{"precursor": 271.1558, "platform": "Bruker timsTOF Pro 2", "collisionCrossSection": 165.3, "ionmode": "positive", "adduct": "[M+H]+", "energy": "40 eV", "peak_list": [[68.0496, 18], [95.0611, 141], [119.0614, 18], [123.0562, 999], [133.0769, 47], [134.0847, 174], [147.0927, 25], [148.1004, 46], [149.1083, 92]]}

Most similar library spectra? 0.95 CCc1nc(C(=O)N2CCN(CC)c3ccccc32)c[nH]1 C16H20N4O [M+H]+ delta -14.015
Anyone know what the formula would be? C15H18N4O
Loss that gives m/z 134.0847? C7H9N2O
Which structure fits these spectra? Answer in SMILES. CCc1nc(C(=O)N2CCN(C)c3ccccc32)c[nH]1
